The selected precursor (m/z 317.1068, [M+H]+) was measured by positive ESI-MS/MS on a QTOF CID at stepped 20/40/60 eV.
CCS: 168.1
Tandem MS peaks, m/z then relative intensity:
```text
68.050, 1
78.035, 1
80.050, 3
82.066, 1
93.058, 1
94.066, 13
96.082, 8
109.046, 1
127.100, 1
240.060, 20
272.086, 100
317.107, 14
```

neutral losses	CH3NO (formamide (or NH3 + CO)) to 272.086
formula	C14H18ClFN2O3
rdbe	6
smiles	COC1CC(C(N)=O)N(CCOc2ccc(F)cc2Cl)C1
